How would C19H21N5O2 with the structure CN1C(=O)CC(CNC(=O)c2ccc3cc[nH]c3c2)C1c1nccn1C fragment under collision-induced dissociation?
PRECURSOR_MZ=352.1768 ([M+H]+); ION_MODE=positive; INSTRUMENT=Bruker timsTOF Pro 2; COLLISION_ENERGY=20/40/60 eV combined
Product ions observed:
83.0618 / 4 <C4H7N2+>, 89.0399 / 4, 110.0610 / 27 <C6H8NO+>, 116.0504 / 44 <C8H6N+>, 144.0453 / 100 <C9H6NO+>, 149.0718 / 4 <C8H9N2O+>, 180.1141 / 7 <C9H14N3O+>, 352.1775 / 87 <C19H22N5O2+>
Ion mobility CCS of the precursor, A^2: 189.2
